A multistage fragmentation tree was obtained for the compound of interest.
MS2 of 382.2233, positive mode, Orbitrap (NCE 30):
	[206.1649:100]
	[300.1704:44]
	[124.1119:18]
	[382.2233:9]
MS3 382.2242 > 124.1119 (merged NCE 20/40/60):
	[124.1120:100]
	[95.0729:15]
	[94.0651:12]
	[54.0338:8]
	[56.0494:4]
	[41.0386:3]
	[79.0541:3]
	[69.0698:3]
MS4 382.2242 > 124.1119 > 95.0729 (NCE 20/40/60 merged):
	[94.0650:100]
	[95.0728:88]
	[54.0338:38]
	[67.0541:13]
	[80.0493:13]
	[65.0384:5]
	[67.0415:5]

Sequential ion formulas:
C21H28N5O2+ -(C13H14N4O2)-> C8H14N+ -(C2H5)-> C6H9N+
{"adduct": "[M+H]+", "formula": "C21H27N5O2", "smiles": "COc1ccc2c(=O)n(CC3CCN(CCn4cc(C)cn4)CC3)cnc2c1", "name": "7-methoxy-3-({1-[2-(4-methyl-1H-pyrazol-1-yl)ethyl]piperidin-4-yl}methyl)-3,4-dihydroquinazolin-4-one"}
